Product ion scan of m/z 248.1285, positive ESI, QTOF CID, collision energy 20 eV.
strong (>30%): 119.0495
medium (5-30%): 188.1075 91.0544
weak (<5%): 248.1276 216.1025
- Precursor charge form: [M+H]+
- Suggest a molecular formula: C14H17NO3
- What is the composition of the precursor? C14H18NO3+
- Formula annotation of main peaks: 188.1075 C12H14NO+; 119.0495 C8H7O+; 91.0544 C7H7+
- Ring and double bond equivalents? 7
- Does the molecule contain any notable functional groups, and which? ester, amide, methoxy, benzene ring, pyrrolidine
- What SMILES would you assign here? COC(=O)C1CCCN1C(=O)c1cccc(C)c1
- Compound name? methyl (2R)-1-(3-methylbenzoyl)pyrrolidine-2-carboxylate
